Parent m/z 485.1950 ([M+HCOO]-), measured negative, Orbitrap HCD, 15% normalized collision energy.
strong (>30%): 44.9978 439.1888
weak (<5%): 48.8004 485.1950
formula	C25H24N6O2
smiles	CCOc1cccc(CNC(=O)CCc2nnc3c4cc(-c5ccccc5)nn4ccn23)c1
